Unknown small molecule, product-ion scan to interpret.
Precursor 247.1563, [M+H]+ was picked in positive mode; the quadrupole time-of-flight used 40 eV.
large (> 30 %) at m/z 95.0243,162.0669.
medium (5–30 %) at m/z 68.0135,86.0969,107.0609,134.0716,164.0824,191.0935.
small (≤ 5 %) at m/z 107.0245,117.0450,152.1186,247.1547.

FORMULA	C13H18N4O
SMILES	CCC1CN(C(=O)c2cnc(C3CC3)nc2N)C1
NAME	2-cyclopropyl-5-(3-ethylazetidine-1-carbonyl)pyrimidin-4-amine
